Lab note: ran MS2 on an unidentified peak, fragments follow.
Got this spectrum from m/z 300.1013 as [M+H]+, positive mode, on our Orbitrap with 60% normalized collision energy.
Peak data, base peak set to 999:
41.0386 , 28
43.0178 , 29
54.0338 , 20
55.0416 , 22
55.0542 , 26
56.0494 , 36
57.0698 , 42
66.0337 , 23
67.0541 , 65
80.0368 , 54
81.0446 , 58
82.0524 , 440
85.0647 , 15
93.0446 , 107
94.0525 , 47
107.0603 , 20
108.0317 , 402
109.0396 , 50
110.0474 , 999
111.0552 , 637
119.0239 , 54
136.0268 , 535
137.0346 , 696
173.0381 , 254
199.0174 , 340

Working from [M+H]+: M = 300.1013 - 1.0073 = 299.0940 Da.
With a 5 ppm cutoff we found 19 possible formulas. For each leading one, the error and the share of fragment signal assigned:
C12H17N3O4S +0.2 ppm, 100%
C10H11F2N7O2 -0.7 ppm, 100%
C11H15FN5O2P -2.4 ppm, 93%
C12H15ClFN5O -3.0 ppm, 74%
C13H10FN7O +3.1 ppm, 75%
Spectrum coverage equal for C12H17N3O4S and C10H11F2N7O2. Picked C12H17N3O4S, +0.2 ppm, RDBE 6.
Main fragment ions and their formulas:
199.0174 C7H7N2O3S+, loss of C5H11NO
111.0552 C5H7N2O+, loss of C7H11NO3S
110.0474 C5H6N2O+, loss of C7H12NO3S
108.0317 C5H4N2O+, loss of C7H14NO3S
82.0524 C4H6N2+, loss of C8H12NO4S
Substructures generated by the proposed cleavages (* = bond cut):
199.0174 *C(=O)Nc1ccc(S(C)(=O)=O)nc1
Structure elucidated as CS(=O)(=O)c1ccc(NC(=O)NC2CCOCC2)cn1; its formula is C12H17N3O4S.
